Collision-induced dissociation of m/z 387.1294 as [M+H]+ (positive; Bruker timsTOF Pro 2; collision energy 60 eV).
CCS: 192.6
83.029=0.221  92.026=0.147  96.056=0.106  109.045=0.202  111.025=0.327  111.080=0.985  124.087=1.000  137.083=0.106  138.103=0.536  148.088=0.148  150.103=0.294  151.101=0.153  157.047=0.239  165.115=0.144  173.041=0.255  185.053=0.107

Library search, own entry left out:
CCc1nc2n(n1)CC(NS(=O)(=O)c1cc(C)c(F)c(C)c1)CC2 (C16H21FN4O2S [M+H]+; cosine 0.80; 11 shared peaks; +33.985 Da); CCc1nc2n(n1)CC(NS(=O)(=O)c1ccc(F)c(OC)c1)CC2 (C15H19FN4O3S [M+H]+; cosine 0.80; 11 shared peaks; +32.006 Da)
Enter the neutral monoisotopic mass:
386.1224
Give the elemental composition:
C16H20F2N4O3S
Can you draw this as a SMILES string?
CCc1nc2n(n1)CC(NS(=O)(=O)c1ccc(OCC(F)F)cc1)CC2
